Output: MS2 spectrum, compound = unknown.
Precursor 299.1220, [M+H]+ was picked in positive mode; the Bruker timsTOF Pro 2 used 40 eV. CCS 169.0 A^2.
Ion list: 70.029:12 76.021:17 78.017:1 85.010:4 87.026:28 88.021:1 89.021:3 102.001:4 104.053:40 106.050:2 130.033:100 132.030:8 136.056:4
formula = C14H19FN2O2S
name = N-[2-(4-fluorophenyl)-2-methoxyethyl]thiomorpholine-4-carboxamide
smiles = COC(CNC(=O)N1CCSCC1)c1ccc(F)cc1
